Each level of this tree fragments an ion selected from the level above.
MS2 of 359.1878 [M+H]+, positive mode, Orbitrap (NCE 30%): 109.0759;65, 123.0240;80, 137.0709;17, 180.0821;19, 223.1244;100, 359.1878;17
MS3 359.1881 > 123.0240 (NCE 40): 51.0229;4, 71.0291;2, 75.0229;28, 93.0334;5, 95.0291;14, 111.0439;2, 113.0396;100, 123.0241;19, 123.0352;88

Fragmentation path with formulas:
C19H24FN4O2+ -(C12H20N4O)-> C7H4FO+
Write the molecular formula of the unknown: C19H23FN4O2. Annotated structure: Cc1n[nH]c(C)c1CC(=O)N1CCCN(C(=O)c2ccc(F)cc2)CC1. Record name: 2-(3,5-dimethyl-1H-pyrazol-4-yl)-1-[4-(4-fluorobenzoyl)-1,4-diazepan-1-yl]ethan-1-one.
